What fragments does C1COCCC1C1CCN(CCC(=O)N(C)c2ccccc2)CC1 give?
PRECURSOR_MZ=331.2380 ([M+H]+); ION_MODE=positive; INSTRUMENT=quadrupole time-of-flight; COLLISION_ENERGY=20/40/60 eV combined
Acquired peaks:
m/e          Height
182.155      100
331.239      53
96.081       6
70.066       4
152.144      3
95.086       3
79.055       2
93.070       2
CCS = 190.1
